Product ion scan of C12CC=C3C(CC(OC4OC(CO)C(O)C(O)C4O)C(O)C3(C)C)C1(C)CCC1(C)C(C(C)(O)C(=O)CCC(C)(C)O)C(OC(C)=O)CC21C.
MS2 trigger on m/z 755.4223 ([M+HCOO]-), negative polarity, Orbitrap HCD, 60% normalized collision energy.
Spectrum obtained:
high, above 30% of base peak at m/z 59.013 [C2H3O2-]; 71.014 [C3H3O2-].
mid, 5-30% at m/z 73.029 [C3H5O2-]; 85.029 [C4H5O2-]; 101.024 [C4H5O3-]; 113.024 [C5H5O3-].
